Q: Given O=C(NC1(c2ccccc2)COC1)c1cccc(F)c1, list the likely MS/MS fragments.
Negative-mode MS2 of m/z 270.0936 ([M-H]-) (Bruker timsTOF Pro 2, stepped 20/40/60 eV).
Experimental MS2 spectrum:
• 75.024:91 "C6H3-"
• 95.030:308 "C6H4F-"
• 109.045:56
• 137.041:584
• 225.060:101 "C14H8FNO-"
• 240.083:1000 "C15H11FNO-"
